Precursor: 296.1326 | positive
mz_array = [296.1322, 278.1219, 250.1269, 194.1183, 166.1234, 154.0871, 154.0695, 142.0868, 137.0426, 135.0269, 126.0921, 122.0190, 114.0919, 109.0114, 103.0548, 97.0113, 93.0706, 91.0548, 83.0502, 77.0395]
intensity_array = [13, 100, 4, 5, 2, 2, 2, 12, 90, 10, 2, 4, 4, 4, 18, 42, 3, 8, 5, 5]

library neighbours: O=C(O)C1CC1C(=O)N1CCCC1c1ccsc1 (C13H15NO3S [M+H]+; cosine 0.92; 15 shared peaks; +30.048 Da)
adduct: [M+H]+
formula: C15H21NO3S
fragments: 278.1219 C15H20NO2S+, 137.0426 C8H9S+, 97.0113 C5H5S+
smiles: CC(C)(CC(=O)O)CC(=O)N1CCCC1c1ccsc1
instrument: Bruker timsTOF Pro 2
collision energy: stepped 20/40/60 eV
